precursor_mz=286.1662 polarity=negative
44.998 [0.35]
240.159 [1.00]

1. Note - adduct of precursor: [M+HCOO]-
2. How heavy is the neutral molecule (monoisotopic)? 241.1678
3. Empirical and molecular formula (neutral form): C13H23NO3
4. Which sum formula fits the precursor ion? C14H24NO5-
5. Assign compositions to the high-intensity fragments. 240.159 C13H22NO3-
6. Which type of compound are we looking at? Fatty amides
7. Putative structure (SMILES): CC=CC=C(C)C(=O)NC(CO)C(C)(O)CC
8. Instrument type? Orbitrap ID-X
9. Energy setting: NCE 15%
